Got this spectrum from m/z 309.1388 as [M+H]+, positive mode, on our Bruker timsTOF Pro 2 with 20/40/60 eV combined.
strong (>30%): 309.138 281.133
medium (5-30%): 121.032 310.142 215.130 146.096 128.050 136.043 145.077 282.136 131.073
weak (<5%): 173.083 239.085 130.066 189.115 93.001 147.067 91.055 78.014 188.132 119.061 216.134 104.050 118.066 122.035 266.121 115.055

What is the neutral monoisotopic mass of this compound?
308.1307
Determine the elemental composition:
C14H20N4O2S
Which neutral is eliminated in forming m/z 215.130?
C2H6O2S
Groups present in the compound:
sulfone, benzene ring
Deduced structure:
CCS(=O)(=O)CCn1nnc(-c2ccc(C(C)C)cc2)n1
